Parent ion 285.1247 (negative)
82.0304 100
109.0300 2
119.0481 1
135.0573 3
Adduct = [M-H]-
Neutral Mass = 286.1317
Candidate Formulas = C16H18N2O3 (+0.8 ppm), C13H25ClF2S (-4.8 ppm), C14H17F3N2O (+9.4 ppm); 31 CHNOPSFCl formulas within 10 ppm
Formula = C16H18N2O3
Rdbe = 9
Groups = carboxylic acid, tertiary amine, benzene ring, pyrrolidine
Smiles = Cc1cc(C2CCCN2Cc2ccccc2C(=O)O)no1
Name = 2-{[2-(5-methyl-1,2-oxazol-3-yl)pyrrolidin-1-yl]methyl}benzoic acid
Instrument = Bruker timsTOF Pro 2
Collision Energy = 60 eV
Ccs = 248.3
